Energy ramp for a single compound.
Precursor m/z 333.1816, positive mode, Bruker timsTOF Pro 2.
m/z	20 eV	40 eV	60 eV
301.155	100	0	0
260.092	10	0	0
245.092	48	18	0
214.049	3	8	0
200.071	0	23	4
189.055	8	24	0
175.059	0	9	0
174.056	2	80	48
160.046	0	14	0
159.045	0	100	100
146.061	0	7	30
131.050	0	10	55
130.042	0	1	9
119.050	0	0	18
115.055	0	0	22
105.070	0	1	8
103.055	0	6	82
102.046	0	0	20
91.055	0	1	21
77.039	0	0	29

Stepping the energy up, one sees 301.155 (C17H21N2O3+) lose its lead to 159.045 (C10H7O2+).
ADDUCT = [M+H]+
FRAGMENTS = 301.155 C17H21N2O3+, 245.092 C13H13N2O3+, 200.071 C12H10NO2+, 189.055 C11H9O3+, 174.056 C10H8NO2+, 159.045 C10H7O2+, 146.061 C9H8NO+, 131.050 C9H7O+
FORMULA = C18H24N2O4
SMILES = COCc1c(C(=O)N(C)CC(=O)NC(C)(C)C)oc2ccccc12
